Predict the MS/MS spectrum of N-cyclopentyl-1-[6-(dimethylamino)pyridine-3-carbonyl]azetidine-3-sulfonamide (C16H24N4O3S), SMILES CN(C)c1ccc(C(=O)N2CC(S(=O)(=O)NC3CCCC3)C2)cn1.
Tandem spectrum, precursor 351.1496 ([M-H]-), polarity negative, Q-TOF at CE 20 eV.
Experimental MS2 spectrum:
64.9705=0.07 | 148.0433=0.15 | 164.0822=0.05 | 287.1884=1.00 | 351.1500=0.56
CCS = 193.8
